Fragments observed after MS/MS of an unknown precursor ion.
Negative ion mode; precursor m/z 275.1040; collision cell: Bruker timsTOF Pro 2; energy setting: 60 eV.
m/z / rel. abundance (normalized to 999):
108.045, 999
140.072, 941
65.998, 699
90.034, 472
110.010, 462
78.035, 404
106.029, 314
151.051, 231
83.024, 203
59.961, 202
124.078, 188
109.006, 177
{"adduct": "[M-H]-", "neutral_mass": "276.1110", "formula": "C14H16N2O4", "rdbe": "8", "groups": "carboxylic acid; amide", "smiles": "O=C(NC1CC(C(=O)O)C2CC12)c1ncoc1C1CC1"}
